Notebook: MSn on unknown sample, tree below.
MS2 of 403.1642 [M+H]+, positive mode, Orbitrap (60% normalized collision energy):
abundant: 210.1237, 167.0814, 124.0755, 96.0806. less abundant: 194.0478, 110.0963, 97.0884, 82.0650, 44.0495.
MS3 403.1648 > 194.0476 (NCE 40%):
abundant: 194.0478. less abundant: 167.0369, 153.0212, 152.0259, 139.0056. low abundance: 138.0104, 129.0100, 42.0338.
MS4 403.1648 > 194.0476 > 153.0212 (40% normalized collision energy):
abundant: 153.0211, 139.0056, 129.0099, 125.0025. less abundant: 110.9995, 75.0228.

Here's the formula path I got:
C19H24ClN6O2+ -(C10H15N3O2)-> C9H9ClN3+ -(C2H3N)-> C7H6ClN2+
FORMULA	C19H23ClN6O2
SMILES	Cn1c(CN2CCC(C3(C)NC(=O)NC3=O)CC2)nnc1-c1ccc(Cl)cc1
